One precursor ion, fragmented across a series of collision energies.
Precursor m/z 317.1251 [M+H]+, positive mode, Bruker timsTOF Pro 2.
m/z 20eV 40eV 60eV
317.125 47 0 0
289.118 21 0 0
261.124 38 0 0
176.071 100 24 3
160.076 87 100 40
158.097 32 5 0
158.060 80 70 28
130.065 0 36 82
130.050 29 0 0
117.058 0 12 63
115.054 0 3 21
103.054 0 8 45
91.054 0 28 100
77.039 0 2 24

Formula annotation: C15H16N4O4. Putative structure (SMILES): Cc1cccc(-n2cc(C(=O)N3CCOC(C(=O)O)C3)nn2)c1.
